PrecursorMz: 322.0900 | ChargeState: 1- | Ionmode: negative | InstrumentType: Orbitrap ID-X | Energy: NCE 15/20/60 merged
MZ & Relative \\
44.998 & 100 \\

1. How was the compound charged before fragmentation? [M+HCOO]-
2. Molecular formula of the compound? C12H14F3NO3
3. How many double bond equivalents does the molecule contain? 5
4. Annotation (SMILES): c1(F)cc(C(=O)N(C)CC(O)CO)ccc1C(F)F
